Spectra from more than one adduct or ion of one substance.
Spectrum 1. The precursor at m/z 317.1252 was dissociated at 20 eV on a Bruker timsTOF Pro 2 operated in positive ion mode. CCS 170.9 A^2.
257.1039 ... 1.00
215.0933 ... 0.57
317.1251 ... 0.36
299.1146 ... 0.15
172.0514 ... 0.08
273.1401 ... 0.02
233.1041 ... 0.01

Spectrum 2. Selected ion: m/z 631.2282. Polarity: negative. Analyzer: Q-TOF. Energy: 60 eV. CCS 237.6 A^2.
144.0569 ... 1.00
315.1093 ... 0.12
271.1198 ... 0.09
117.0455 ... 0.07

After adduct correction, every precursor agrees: 316.1179 from 317.1252 as [M+H]+, 316.1177 from 631.2282 as [2M-H]-.
Formula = C15H16N4O4
Fragments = from the [2M-H]- precursor, 315.1093 C15H15N4O4-; 271.1198 C14H15N4O2-; 144.0569 C8H6N3-
Smiles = O=C(O)CC1COCCN1C(=O)c1ncn(-c2ccccc2)n1
